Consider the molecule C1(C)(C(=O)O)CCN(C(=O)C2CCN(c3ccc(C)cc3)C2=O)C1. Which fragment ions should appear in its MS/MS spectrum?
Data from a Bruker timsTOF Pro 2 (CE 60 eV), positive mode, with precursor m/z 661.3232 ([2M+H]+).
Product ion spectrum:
84.0816 137 C5H10N+
130.0876 156 C6H12NO2+
156.0817 126 C11H10N+
285.1604 999 C17H21N2O2+
Ion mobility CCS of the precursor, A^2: 241.5
